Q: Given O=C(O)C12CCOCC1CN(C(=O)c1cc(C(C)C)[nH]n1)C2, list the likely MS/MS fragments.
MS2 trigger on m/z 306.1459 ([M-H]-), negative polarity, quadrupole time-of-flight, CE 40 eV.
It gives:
{81.0452, 0.06};{109.0766, 0.75};{134.0735, 0.03};{152.0827, 1.00};{164.0822, 0.06};{170.0820, 0.05};{214.1324, 0.03};{218.1310, 0.04};{232.1453, 0.24};{244.1449, 0.03};{262.1557, 0.47}
